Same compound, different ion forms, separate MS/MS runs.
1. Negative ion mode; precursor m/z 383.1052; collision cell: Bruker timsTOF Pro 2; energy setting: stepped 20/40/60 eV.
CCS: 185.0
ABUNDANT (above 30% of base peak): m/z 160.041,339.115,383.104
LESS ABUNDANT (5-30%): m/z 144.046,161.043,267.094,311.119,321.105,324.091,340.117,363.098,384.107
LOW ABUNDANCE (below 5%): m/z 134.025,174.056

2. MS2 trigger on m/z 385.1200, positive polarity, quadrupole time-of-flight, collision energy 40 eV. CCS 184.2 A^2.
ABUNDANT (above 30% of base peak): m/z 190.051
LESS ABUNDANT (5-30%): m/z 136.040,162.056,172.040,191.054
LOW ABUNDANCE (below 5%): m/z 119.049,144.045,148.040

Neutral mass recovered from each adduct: 384.1125 from 383.1052 as [M-H]-; 384.1127 from 385.1200 as [M+H]+.
Chemical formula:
C20H17FN2O5
Which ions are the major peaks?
from the [M+H]+ precursor, 172.040 C10H6NO2+; 136.040 C7H6NO2+; 119.049 C8H7O+
Putative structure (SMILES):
CC1Oc2c(cccc2C(=O)N2CCc3c(F)ccc(C(=O)O)c3C2)NC1=O
